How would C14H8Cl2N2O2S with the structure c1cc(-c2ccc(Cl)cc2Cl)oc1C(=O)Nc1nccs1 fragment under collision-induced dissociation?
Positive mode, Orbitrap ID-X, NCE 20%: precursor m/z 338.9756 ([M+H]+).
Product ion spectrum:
Minor, below 5%: 126.996. Intermediate, 5-30%: 212.987,320.965. Dominant, above 30% of base peak: 238.966,338.975.
